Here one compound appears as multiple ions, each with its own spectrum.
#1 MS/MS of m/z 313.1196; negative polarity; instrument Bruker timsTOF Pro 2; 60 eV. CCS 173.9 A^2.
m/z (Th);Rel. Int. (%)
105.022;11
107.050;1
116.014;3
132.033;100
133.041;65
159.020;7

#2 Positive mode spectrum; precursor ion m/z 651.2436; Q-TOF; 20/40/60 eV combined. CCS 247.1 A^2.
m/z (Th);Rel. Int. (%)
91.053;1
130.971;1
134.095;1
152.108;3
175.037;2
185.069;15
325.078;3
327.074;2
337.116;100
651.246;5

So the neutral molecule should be 314.1269 from 313.1196 as [M-H]-; 314.1272 from 651.2436 as [2M+Na]+.
So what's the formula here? C17H18N2O4. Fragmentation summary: from the [M-H]- precursor, 159.020 C8H3N2O2-; 133.041 C7H5N2O-; 132.033 C7H4N2O-; 116.014 C7H2NO-; 105.022 C6H3NO-. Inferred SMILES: CCOc1ccc(C#N)cc1NC(=O)C1CC=CCC1C(=O)O.
